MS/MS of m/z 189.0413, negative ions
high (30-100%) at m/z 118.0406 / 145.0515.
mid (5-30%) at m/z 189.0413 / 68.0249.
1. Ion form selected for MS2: [M-H]-
2. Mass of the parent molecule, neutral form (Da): 190.0491
3. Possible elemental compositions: C8H14OS2 (-0.2 ppm), C5H10ClF3N2 (+0.6 ppm), C8H6N4O2 (-2.6 ppm), C7H10O6 (+4.4 ppm)
4. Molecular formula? C8H6N4O2
5. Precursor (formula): C8H5N4O2-
6. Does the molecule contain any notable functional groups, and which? carboxylic acid, pyridine
7. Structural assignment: O=C(O)c1ccnc(-n2cncn2)c1
8. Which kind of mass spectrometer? Orbitrap ID-X
9. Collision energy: NCE 15%
